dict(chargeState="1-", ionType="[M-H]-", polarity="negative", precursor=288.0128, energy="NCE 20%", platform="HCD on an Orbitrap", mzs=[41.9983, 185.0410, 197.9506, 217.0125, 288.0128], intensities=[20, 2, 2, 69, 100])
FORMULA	C14H8FNO3S
CLASS	Organoheterocyclic compounds > Azolidines > Thiazolidines
SMILES	O=C1NC(=O)C(=Cc2ccc(-c3ccc(F)cc3)o2)S1
